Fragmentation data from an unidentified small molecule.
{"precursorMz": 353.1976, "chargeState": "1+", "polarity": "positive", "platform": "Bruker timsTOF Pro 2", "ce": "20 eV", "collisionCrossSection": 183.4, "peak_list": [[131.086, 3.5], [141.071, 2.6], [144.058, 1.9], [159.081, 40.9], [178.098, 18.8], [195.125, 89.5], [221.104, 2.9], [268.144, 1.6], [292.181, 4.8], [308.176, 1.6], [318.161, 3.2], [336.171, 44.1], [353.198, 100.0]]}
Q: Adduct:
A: [M+H]+
Q: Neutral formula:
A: C20H24N4O2
Q: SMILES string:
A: CC1C(C(=O)N2CCC(c3nc(C(N)=O)c[nH]3)CC2)C1c1ccccc1
